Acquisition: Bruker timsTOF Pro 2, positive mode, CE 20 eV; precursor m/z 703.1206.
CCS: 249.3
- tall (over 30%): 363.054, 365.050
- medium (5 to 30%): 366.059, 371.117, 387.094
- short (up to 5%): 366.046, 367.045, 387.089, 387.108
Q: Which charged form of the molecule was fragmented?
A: [2M+Na]+
Q: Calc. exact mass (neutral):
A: 340.0648
Q: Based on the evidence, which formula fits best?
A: C15H17ClN2O3S
Q: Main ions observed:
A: 363.054 C15H17ClN2NaO3S+
Q: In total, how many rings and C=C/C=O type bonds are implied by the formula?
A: 8
